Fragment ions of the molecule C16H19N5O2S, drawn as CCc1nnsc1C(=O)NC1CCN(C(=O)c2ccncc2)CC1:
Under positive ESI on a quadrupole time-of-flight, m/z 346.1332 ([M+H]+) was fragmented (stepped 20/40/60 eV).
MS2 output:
(78.0338,16%) "C5H4N+" / (79.0416,100%) "C5H5N+" / (80.0492,38%) "C5H6N+" / (106.0290,54%) "C6H4NO+" / (113.0060,32%) / (135.0558,37%) "C7H7N2O+" / (189.1025,87%) "C11H13N2O+" / (204.1130,27%) "C11H14N3O+" / (206.1290,36%) "C11H16N3O+" / (230.1651,26%) / (232.1080,23%) "C12H14N3O2+" / (318.1271,74%)
